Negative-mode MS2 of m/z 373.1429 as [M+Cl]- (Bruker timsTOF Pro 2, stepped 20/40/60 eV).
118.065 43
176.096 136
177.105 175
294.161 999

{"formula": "C19H22N4O2", "precursor_ion": "C19H22ClN4O2-", "fragments": "294.161 C18H20N3O-, 118.065 C8H8N-", "smiles": "C(C)(NC(N)=O)C(=O)Nc1ccc(CN2CCc3ccccc32)cc1"}
